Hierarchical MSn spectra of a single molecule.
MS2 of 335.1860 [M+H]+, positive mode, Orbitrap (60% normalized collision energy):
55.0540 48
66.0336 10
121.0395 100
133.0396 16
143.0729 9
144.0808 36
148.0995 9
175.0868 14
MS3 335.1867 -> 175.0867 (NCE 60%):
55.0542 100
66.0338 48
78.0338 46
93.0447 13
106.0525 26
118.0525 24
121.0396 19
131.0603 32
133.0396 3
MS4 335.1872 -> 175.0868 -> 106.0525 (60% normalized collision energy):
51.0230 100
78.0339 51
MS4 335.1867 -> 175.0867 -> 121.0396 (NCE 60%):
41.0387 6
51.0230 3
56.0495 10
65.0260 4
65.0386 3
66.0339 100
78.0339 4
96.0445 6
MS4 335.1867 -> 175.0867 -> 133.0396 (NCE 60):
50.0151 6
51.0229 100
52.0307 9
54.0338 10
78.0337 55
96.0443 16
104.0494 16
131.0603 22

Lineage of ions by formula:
C20H23N4O+ -(C10H12N2)-> C10H11N2O+ -(C4H5O)-> C6H6N2+
C20H23N4O+ -(C10H12N2)-> C10H11N2O+ -(C4H6)-> C6H5N2O+
C20H23N4O+ -(C10H12N2)-> C10H11N2O+ -(C3H6)-> C7H5N2O+
1. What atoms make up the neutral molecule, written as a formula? C20H22N4O
2. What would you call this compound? 6-[(cyclopropylmethyl)amino]-N-[2-(1H-indol-3-yl)ethyl]pyridine-3-carboxamide
3. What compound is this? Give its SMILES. O=C(NCCc1c[nH]c2ccccc12)c1ccc(NCC2CC2)nc1
